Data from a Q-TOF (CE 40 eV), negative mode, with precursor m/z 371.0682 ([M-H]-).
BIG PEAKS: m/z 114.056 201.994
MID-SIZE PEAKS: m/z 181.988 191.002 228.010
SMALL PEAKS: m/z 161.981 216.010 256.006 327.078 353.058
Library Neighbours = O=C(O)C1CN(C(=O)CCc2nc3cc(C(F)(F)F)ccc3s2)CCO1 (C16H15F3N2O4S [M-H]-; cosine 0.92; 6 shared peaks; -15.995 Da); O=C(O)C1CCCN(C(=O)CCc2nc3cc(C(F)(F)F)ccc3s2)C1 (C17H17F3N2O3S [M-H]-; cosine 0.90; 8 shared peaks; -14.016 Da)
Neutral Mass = 372.0755
Formula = C16H15F3N2O3S
Precursor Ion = C16H14F3N2O3S-
Fragments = 228.010 C10H5F3NS-; 201.994 C8H3F3NS-; 114.056 C5H8NO2-
Smiles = O=C(O)C1CCCN1C(=O)CCc1nc2cc(C(F)(F)F)ccc2s1
Name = 1-{3-[5-(trifluoromethyl)-1,3-benzothiazol-2-yl]propanoyl}pyrrolidine-2-carboxylic acid
